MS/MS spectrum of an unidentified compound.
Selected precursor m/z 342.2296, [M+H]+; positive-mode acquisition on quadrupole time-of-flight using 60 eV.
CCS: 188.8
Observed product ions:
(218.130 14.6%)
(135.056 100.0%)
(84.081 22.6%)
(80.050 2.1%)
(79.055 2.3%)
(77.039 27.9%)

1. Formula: C19H27N5O
2. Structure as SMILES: CC(C)(C)n1nc(C(=O)N2CCCC2Cn2cccn2)cc1C1CC1
